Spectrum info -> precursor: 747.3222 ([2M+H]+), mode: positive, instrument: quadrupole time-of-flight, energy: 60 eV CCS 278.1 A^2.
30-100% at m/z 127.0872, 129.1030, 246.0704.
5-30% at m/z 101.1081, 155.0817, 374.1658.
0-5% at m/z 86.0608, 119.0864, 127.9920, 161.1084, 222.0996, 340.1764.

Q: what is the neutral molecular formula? C18H23N5O2S. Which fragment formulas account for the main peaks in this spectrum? 246.0704 C12H12N3OS+; 155.0817 C7H11N2O2+; 129.1030 C6H13N2O+; 127.0872 C6H11N2O+; 101.1081 C5H13N2+. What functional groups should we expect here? lactam, urea, benzene ring, piperazine. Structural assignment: CC1C(=O)N(C)CCN1C(=O)Nc1nnc(C(C)(C)c2ccccc2)s1.
